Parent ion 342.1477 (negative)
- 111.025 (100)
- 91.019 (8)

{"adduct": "[M+HCOO]-", "neutral_mass": "297.1489", "candidate_formulas": "C14H20FN3O3 (+2.1 ppm), C12H22F3N3S (+2.8 ppm), C13H25ClFNO3 (-4.0 ppm); 21 CHNOPSFCl formulas within 10 ppm", "formula": "C14H20FN3O3", "fragments": "111.025 C6H4FO-, 91.019 C6H3O-", "smiles": "CC(C)(CNC(=O)NCCOc1cccc(F)c1)C(N)=O", "name": "3-({[2-(3-fluorophenoxy)ethyl]carbamoyl}amino)-2,2-dimethylpropanamide", "instrument": "Bruker timsTOF Pro 2", "collision_energy": "60 eV", "ccs": "183.6"}
